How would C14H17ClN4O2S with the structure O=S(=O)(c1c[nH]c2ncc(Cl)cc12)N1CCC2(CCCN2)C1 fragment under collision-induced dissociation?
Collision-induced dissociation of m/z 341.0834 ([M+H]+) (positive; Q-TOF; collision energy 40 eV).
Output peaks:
110.097 ... 100,
167.001 ... 43,
214.968 ... 30,
96.082 ... 27,
109.089 ... 20,
151.006 ... 12,
108.081 ... 10,
82.066 ... 7,
80.050 ... 6,
94.065 ... 5,
153.022 ... 4,
243.995 ... 3,
125.108 ... 3,
189.070 ... 2,
127.123 ... 2,
312.057 ... 2
CCS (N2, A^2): 179.2
